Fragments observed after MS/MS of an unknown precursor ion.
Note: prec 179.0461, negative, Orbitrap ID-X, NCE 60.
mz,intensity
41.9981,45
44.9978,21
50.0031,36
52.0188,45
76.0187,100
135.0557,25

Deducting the [M-H]- adduct from the precursor gives 179.0461 + 1.0073 = 180.0534 Da.
2 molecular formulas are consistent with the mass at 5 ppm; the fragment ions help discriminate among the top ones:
C6H10F2N2S +0.6 ppm, 30%
C8H8N2O3 -0.6 ppm, 91%
C8H8N2O3 accounts for m/z 41.9981 as CNO-, something the runner-up C6H10F2N2S cannot do.
Final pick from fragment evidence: C8H8N2O3, at -0.6 ppm, RDBE 6.
Breaking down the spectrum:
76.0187 C5H2N-, loss of C3H5NO3
44.9978 CHO2-, loss of C7H6N2O
41.9981 CNO-, loss of C7H7NO2; cyanate
For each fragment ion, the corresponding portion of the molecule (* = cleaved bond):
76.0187 *c1ccc(*)nc1
The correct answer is 6-(methylcarbamoyl)pyridine-3-carboxylic acid, C8H8N2O3, SMILES CNC(=O)c1ccc(C(=O)O)cn1.
